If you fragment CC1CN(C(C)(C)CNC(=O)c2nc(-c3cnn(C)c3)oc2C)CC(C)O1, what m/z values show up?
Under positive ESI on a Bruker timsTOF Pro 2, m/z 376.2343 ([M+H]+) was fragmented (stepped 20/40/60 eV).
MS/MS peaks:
98.0974 4
116.1081 7
120.0566 45
148.0514 13
162.0671 22
190.0622 100
208.0726 4
243.1254 3
261.1358 70
376.2350 68
Ion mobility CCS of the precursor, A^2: 201.2
